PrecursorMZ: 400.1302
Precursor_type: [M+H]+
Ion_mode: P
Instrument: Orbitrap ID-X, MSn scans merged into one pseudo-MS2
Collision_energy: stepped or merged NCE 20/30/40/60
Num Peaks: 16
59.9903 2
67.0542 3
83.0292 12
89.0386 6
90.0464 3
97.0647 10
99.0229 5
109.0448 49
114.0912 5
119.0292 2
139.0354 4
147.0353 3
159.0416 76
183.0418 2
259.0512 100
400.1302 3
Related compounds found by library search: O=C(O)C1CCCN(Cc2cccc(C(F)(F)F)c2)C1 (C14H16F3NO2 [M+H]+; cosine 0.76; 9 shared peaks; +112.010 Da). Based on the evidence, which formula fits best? C18H20F3N3O2S. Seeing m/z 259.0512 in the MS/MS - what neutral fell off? C7H11NO2. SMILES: NC(C(=O)Nc1ncc(Cc2ccc(C(F)(F)F)cc2)s1)C1CCOCC1.
